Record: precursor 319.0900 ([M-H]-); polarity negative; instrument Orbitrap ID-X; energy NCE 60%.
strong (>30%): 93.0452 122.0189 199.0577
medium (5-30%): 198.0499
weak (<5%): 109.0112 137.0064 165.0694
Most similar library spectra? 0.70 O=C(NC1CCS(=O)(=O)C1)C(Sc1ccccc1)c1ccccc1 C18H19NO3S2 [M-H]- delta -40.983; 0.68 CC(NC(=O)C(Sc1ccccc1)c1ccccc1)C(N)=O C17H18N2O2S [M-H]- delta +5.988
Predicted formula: C19H16N2OS
Q: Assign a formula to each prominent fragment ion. 199.0577 C13H11S-, 122.0189 C7H6S-, 93.0452 C5H5N2-
SMILES: O=C(Nc1ccncc1)C(Sc1ccccc1)c1ccccc1
